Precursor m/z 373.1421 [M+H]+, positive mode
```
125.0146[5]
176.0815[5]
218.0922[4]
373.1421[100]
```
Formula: C19H21ClN4O2
Fragments: 218.0922 C11H12N3O2+; 176.0815 C9H10N3O+; 125.0146 C7H6Cl+
Diagnostic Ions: 125.0146 = chlorobenzyl
Smiles: Cc1nc2cc(=O)[nH]n2c(C)c1CCC(=O)N(C)Cc1ccc(Cl)cc1
Instrument: Orbitrap ID-X
Collision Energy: NCE 20%
